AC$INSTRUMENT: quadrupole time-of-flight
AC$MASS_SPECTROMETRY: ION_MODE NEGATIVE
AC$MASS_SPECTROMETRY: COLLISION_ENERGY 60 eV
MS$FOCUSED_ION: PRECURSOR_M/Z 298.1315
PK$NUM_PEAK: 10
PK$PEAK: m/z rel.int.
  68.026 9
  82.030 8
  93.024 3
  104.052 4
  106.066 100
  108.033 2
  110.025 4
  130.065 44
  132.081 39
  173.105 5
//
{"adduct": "[M-H]-", "candidate_formulas": "C15H17N5O2 (+1.8 ppm), C11H25NO6S (-5.0 ppm), C10H17F4N5O (+6.2 ppm), C8H22FN7S2 (+8.6 ppm), C8H22N5O5P (+9.8 ppm); 25 CHNOPSFCl formulas within 10 ppm", "formula": "C15H17N5O2", "fragments": "132.081 C9H10N-; 130.065 C9H8N-; 110.025 C5H4NO2-; 106.066 C7H8N-; 104.052 C7H6N-; 82.030 C4H4NO-; 68.026 C2H2N3-", "groups": "amide; lactam; benzene ring", "smiles": "Cc1ccc(N2CCCC(NC(=O)c3c[nH]nn3)C2=O)cc1"}
